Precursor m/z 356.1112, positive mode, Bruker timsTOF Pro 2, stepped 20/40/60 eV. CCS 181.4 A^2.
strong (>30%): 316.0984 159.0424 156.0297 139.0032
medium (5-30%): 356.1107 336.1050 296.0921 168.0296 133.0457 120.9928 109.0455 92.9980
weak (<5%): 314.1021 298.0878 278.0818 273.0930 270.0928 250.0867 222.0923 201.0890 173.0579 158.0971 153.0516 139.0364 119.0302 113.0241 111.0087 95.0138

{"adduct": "[M+H]+", "formula": "C17H16F3NO4", "smiles": "CC(C)(CNC(=O)c1cc(C(=O)O)co1)c1ccc(C(F)(F)F)cc1"}
